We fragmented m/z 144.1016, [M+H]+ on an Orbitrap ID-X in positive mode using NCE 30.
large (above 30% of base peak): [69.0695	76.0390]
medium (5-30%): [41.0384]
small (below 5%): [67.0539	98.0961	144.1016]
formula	C7H13NO2
groups	carboxylic acid, secondary amine
smiles	O=C(O)CNC1CCCC1
name	2-(cyclopentylamino)acetic acid
